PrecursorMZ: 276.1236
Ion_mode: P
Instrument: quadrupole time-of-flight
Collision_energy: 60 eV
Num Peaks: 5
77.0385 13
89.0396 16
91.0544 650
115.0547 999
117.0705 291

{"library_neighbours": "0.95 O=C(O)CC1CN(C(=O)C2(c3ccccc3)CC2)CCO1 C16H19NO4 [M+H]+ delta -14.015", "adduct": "[M+H]+", "candidate_formulas": "C15H17NO4 (+2.1 ppm), C12H18FNO5 (-2.1 ppm), C13H22FNS2 (-5.3 ppm), C15H18ClN3 (-9.5 ppm); 18 CHNOPSFCl formulas within 10 ppm", "formula": "C15H17NO4", "fragments": "117.0705 C9H9+; 115.0547 C9H7+; 91.0544 C7H7+", "groups": "carboxylic acid, amide, benzene ring, morpholine", "smiles": "O=C(O)C1CN(C(=O)C2(c3ccccc3)CC2)CCO1"}
